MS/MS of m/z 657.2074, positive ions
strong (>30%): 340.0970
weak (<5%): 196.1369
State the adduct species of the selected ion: [2M+Na]+
Anyone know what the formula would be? C17H19NO3S
What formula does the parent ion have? C34H38N2NaO6S2+
Which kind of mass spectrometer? Bruker timsTOF Pro 2
Collision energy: 60 eV
CCS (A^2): 250.1
